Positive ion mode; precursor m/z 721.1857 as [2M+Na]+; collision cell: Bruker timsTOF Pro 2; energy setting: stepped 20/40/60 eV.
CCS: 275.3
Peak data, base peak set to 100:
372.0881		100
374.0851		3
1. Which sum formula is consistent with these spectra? C17H19NO5S
2. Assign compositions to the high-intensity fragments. 372.0881 C17H19NNaO5S+
